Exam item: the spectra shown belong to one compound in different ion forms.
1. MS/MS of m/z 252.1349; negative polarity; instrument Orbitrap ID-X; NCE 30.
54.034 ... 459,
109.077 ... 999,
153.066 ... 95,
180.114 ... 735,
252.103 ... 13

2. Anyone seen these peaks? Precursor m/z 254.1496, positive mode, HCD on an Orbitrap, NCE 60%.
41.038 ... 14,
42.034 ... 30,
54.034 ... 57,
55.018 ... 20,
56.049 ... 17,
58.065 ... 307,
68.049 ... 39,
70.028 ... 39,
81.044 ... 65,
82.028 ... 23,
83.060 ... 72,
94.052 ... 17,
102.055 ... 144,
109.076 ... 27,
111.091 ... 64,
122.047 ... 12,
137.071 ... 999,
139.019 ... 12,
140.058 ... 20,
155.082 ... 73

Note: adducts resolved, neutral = 253.1422 from 252.1349 as [M-H]-; 253.1423 from 254.1496 as [M+H]+.
Question: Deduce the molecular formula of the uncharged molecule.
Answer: C12H19N3O3
Question: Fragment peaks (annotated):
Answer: from the [M+H]+ precursor, 137.071 C7H9N2O+, 102.055 C4H8NO2+, 83.060 C4H7N2+, 81.044 C4H5N2+, 58.065 C3H8N+
Question: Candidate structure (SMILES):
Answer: CCc1cc(C(=O)N(CC)CCC(=O)O)n(C)n1
